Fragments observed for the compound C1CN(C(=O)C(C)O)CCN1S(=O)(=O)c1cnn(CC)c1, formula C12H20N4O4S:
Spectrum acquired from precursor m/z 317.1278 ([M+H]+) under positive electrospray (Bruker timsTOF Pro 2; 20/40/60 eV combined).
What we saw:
# ProductMz	Int.	ion
69.045	5	C3H5N2+
83.061	8	C4H7N2+
84.068	2	C4H8N2+
85.076	31	C4H9N2+
97.077	44	C5H9N2+
149.039	17
159.023	19	C5H7N2O2S+
245.107	100	C9H17N4O2S+
247.104	7
271.122	4	C11H19N4O2S+
299.117	7	C12H19N4O3S+
317.128	28	C12H21N4O4S+
